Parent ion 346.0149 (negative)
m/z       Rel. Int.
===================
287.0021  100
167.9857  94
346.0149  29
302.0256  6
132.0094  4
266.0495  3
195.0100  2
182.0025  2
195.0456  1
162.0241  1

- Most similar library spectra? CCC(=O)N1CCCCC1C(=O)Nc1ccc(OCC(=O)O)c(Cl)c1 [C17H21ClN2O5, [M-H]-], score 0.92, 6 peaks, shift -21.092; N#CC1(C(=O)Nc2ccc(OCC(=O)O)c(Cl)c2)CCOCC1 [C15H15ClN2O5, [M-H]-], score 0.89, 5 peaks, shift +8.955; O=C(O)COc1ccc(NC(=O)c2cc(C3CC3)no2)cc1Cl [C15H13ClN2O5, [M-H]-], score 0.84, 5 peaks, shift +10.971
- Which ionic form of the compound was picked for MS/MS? [M-H]-
- Which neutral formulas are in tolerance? C13H14ClNO6S (-2.5 ppm), C15H2F5N5 (-2.5 ppm), C7H13ClF3NO9 (-2.6 ppm); 118 CHNOPSFCl formulas within 10 ppm
- From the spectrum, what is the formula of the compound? C13H14ClNO6S
- Major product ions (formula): 302.0256 C12H13ClNO4S-, 287.0021 C11H10ClNO4S-, 167.9857 C7H3ClNO2-
- What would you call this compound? 2-[2-chloro-4-(1,1-dioxo-1lambda6-thiolane-3-amido)phenoxy]acetic acid
- Which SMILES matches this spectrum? OC(=O)COc1ccc(NC(=O)C2CCS(=O)(=O)C2)cc1Cl
- Instrument: Bruker timsTOF Pro 2
- Collision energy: 20/40/60 eV combined
- CCS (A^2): 189.2
